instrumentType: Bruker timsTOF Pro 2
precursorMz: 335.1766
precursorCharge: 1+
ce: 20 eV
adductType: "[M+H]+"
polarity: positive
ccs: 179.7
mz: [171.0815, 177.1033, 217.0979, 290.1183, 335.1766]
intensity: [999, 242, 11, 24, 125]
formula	C21H22N2O2
fragments	177.1033 C10H13N2O+, 171.0815 C12H11O+
smiles	Cc1ccc(-c2ccc(CNc3cccc(C(=O)N(C)C)c3)o2)cc1
